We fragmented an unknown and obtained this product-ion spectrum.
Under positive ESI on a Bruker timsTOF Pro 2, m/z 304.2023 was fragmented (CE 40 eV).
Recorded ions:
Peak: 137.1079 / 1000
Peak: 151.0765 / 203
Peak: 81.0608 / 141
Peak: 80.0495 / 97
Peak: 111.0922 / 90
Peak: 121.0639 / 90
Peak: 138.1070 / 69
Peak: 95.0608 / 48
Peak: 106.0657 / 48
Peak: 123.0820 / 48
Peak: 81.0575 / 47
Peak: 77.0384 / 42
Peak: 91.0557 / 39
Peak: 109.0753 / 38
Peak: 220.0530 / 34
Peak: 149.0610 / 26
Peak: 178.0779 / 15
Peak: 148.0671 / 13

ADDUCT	[M+H]+
FORMULA	C17H25N3O2
SMILES	COc1ccc(OC)c(CNC(C)c2c(C)nn(C)c2C)c1
NAME	[(2,5-dimethoxyphenyl)methyl][1-(1,3,5-trimethyl-1H-pyrazol-4-yl)ethyl]amine
